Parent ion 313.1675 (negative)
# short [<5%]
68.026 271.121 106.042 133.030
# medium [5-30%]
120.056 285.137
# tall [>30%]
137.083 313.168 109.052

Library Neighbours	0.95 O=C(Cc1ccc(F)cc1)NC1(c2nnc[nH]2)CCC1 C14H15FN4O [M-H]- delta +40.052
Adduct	[M-H]-
Formula	C17H22N4O2
Fragments	285.137 C15H17N4O2-, 137.083 C6H9N4-, 120.056 C6H6N3-, 109.052 C4H5N4-, 68.026 C2H2N3-
Rdbe	9
Smiles	CC(C)Oc1ccccc1CC(=O)NC1(c2nnc[nH]2)CCC1
Instrument	Bruker timsTOF Pro 2
Collision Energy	20/40/60 eV combined
Ccs	175.9
